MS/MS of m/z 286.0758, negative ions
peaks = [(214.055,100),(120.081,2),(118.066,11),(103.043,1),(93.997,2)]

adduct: [M-H]-
candidate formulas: C12H17NO5S (+1.2 ppm), C9H19Cl2N3O3 (+9.5 ppm), C10H16F3NO3S (+9.7 ppm), C12H18ClN3OS (-9.9 ppm); 37 CHNOPSFCl formulas within 10 ppm
formula: C12H17NO5S
fragments: 214.055 C9H12NO3S-
groups: carboxylic acid; methoxy; sulfonamide; benzene ring
smiles: COCc1ccc(S(=O)(=O)N(C)CCC(=O)O)cc1
instrument: Bruker timsTOF Pro 2
collision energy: 20/40/60 eV combined
ccs: 164.4
